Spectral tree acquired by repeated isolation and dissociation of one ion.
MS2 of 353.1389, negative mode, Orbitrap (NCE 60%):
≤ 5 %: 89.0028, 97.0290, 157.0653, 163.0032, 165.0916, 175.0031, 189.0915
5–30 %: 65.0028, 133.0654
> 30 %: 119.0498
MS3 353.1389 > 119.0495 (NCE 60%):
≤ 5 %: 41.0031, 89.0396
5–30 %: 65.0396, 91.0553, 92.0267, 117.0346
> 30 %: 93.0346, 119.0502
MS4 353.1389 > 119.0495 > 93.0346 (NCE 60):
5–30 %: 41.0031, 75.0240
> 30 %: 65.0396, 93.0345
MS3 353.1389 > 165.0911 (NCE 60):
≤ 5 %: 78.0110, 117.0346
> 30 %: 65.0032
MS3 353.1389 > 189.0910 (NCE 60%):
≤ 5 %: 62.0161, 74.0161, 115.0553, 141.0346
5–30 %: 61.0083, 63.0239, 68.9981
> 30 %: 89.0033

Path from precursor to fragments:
C21H21O5- -(C13H14O4)-> C8H7O- -(C2H2)-> C6H5O-
C21H21O5- -(C11H8O3)-> C10H13O2-
C21H21O5- -(C9H8O3)-> C12H13O2-
1. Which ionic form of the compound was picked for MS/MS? [M-H]-
2. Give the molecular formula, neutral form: C21H22O5
3. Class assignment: Flavonoids / Flavans
4. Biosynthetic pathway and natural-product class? Shikimates and Phenylpropanoids > Flavonoids > Flavanones
5. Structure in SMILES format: CC(C)=CCc1c(O)cc(OC)c2c1OC(c1ccc(O)cc1)CC2=O
6. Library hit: Isoxanthohumol(Sophora)
